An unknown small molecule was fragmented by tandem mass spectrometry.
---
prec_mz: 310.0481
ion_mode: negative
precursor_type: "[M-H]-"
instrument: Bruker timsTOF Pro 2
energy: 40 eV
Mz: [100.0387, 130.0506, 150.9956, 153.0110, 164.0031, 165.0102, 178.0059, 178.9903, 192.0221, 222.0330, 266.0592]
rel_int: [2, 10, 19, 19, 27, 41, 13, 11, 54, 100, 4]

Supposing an [M-H]- ion, M works out to 310.0481 + 1.0073 = 311.0554 Da.
Elemental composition C14H14ClNO5 (-2.2 ppm, RDBE 8), picked from 66 formulas within 10 ppm.
Which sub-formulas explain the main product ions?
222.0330 C11H9ClNO2-, loss of C3H4O3
192.0221 C10H7ClNO-, loss of C4H6O4
178.9903 C9H4ClO2-, loss of C5H9NO3
178.0059 C9H5ClNO-, loss of C5H8O4
165.0102 C9H6ClO-, loss of C5H7NO4
164.0031 C9H5ClO-, loss of C5H8NO4
153.0110 C8H6ClO-, loss of C6H7NO4
150.9956 C8H4ClO-, loss of C6H9NO4
130.0506 C5H8NO3-, loss of C9H5ClO2
Fragments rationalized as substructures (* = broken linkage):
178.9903 *C(=O)C1Cc2cc(Cl)ccc2O1
153.0110 *C1Cc2cc(Cl)ccc2O1
150.9956 *C1Cc2cc(Cl)ccc2O1
130.0506 *N1CCOC(C(=O)O)C1
The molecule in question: 4-(5-chloro-2,3-dihydro-1-benzofuran-2-carbonyl)morpholine-2-carboxylic acid (C14H14ClNO5), SMILES c1cc(Cl)cc2c1OC(C(=O)N1CCOC(C(=O)O)C1)C2.
